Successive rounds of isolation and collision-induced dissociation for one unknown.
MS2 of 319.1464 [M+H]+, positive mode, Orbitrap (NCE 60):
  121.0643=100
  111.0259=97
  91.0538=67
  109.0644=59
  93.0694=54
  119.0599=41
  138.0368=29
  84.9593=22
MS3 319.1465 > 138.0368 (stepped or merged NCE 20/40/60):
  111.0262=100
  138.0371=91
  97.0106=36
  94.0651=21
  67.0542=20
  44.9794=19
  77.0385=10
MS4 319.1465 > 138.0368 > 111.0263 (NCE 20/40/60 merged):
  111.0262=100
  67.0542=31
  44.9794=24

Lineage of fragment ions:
C17H23N2O2S+ -(C10H15NO2)-> C7H8NS+ -(CHN)-> C6H7S+
FORMULA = C17H22N2O2S
SMILES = Cc1ccccc1OCC(=O)NCC(c1cccs1)N(C)C
